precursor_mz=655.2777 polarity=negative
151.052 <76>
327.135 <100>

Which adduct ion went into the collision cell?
[2M-H]-
Uncharged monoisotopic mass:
328.1423
Which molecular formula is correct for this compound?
C18H20N2O4
Which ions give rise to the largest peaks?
327.135 C18H19N2O4-, 151.052 C7H7N2O2-
Structure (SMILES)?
CCC(CNC(=O)c1ccn(C)c(=O)c1)(C(=O)O)c1ccccc1
Give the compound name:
2-{[(1-methyl-2-oxo-1,2-dihydropyridin-4-yl)formamido]methyl}-2-phenylbutanoic acid
Instrument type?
Bruker timsTOF Pro 2
Which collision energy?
20/40/60 eV combined
Collision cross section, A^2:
242.8
